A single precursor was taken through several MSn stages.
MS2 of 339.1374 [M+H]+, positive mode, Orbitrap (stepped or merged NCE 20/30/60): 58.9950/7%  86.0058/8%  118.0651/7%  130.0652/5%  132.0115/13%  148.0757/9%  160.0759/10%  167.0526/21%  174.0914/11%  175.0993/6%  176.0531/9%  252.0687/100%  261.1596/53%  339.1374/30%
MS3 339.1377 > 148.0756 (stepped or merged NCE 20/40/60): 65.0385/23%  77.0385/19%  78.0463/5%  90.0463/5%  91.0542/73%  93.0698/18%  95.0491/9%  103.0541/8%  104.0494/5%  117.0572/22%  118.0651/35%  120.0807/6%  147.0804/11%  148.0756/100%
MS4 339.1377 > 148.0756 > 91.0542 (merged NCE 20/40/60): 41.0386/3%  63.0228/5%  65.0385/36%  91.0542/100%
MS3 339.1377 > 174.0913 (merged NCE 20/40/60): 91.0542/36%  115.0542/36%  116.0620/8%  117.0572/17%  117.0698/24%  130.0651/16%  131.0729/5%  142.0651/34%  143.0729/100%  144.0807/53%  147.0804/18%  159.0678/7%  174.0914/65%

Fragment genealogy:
C16H23N2O4S+ -(C7H13NO3S)-> C9H10NO+ -(C2H3NO)-> C7H7+
C16H23N2O4S+ -(C5H11NO3S)-> C11H12NO+
Formula: C16H22N2O4S
Smiles: COc1ccc(C2NC(C(=O)O)CS2)cc1CN1CCOCC1
